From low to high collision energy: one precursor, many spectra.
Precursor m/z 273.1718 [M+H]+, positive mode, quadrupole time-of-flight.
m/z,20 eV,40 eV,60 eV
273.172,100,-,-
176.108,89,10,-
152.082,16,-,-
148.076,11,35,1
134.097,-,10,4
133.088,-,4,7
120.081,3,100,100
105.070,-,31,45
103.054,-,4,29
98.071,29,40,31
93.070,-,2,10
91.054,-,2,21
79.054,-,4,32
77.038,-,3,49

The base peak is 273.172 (C15H21N4O+) when the collision energy is low and 120.081 (C8H10N+) when it is high.
fragments: 176.108 C11H14NO+, 152.082 C7H10N3O+, 148.076 C9H10NO+, 120.081 C8H10N+, 105.070 C8H9+, 103.054 C8H7+, 98.071 C4H8N3+, 93.070 C7H9+
formula: C15H20N4O
smiles: Cc1ccc(NC(=O)CCn2nc(C)nc2C)c(C)c1
name: 3-(3,5-dimethyl-1H-1,2,4-triazol-1-yl)-N-(2,4-dimethylphenyl)propanamide
